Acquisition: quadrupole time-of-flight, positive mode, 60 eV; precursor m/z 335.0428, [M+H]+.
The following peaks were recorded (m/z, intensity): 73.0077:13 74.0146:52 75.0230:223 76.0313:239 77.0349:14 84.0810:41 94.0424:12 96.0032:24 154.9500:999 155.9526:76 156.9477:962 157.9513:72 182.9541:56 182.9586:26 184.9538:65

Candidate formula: C12H19BrN2O2S
Label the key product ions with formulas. 154.9500 C6H4Br+, 84.0810 C5H10N+, 76.0313 C6H4+, 75.0230 C6H3+, 74.0146 C6H2+
Structure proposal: CCC(N)(CC)CNS(=O)(=O)c1ccccc1Br
